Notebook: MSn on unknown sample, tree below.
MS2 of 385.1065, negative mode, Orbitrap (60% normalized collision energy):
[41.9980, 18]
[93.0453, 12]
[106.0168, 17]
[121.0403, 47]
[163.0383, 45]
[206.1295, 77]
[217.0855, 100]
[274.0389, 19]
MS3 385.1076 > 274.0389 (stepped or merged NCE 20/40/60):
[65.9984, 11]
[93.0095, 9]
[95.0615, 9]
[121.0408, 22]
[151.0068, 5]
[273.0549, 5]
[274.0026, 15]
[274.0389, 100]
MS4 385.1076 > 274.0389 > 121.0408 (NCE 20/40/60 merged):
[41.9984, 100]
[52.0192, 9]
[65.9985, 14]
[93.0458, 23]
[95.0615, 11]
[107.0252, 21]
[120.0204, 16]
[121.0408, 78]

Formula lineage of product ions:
C19H18ClN4O3- -(C6H9NO)-> C13H9ClN3O2-
Adduct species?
[M-H]-
Chemical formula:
C19H19ClN4O3
Putative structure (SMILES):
Cn1cc(C(=O)NC2CCCC2)c2[nH]c(=O)n(-c3ccc(Cl)cc3)c(=O)c21
